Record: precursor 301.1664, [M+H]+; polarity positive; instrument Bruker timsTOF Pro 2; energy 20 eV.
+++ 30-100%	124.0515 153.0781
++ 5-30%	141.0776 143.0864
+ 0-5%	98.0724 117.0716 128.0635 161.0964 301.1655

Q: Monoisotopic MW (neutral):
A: 300.1586
Q: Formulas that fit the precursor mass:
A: C8H22ClFN8O (+0.7 ppm), C16H20N4O2 (+1.7 ppm), C11H21ClN8 (+4.5 ppm), C12H26ClFN2O3 (-8.2 ppm); 26 CHNOPSFCl formulas within 10 ppm
Q: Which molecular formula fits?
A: C16H20N4O2
Q: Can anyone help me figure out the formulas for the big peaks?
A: 153.0781 C6H9N4O+; 141.0776 C5H9N4O+; 124.0515 C5H6N3O+
Q: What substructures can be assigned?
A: urea, benzene ring, pyrazole
Q: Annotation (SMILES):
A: Cn1cc(NC(=O)NCC2CCOC2c2ccccc2)cn1
